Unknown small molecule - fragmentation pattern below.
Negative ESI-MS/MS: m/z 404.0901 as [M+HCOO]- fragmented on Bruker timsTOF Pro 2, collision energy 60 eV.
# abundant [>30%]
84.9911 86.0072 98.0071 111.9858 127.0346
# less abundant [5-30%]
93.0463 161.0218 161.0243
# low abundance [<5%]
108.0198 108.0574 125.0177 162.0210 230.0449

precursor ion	C16H17F3N3O4S-
fragments	98.0071 C4H4NS-; 86.0072 C3H4NS-; 84.9911 CF3O-
formula	C15H16F3N3O2S
rdbe	8
smiles	Cc1ncc(CNC(=O)NC(C)c2ccc(OC(F)(F)F)cc2)s1
name	3-[(2-methyl-1,3-thiazol-5-yl)methyl]-1-[(1S)-1-[4-(trifluoromethoxy)phenyl]ethyl]urea
